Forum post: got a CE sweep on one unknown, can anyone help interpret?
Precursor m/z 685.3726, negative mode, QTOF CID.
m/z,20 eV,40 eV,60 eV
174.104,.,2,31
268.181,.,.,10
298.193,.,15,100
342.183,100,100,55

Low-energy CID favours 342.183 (C19H24N3O3-), whereas high-energy CID favours 298.193 (C18H24N3O-).
- Selected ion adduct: [2M-H]-
- Fragment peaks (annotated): 342.183 C19H24N3O3-; 298.193 C18H24N3O-; 268.181 C17H22N3-; 174.104 C10H12N3-
- Neutral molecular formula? C19H25N3O3
- Candidate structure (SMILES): O=C(O)C1CN(c2cc(C3CC3)nc(C3CC3)n2)CC1C1CCOC1
